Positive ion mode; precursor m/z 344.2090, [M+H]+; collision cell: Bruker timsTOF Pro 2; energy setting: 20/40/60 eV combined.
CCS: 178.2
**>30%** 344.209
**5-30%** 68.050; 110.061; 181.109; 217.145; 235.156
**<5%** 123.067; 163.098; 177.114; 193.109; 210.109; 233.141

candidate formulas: C13H28F3N5S (-0.1 ppm), C18H25N5O2 (+2.6 ppm), C18H33NOS2 (+4.0 ppm), C12H30ClN5O4 (+9.0 ppm); 28 CHNOPSFCl formulas within 10 ppm
formula: C18H25N5O2
fragments: 235.156 C12H19N4O+; 217.145 C12H17N4+; 181.109 C8H13N4O+; 110.061 C6H8NO+; 68.050 C4H6N+
groups: pyrrolidine, pyrimidine
smiles: Cc1noc(C)c1COC1CCN(c2cc(NCC3CC3)ncn2)C1
name: N-(cyclopropylmethyl)-6-{3-[(3,5-dimethyl-1,2-oxazol-4-yl)methoxy]pyrrolidin-1-yl}pyrimidin-4-amine
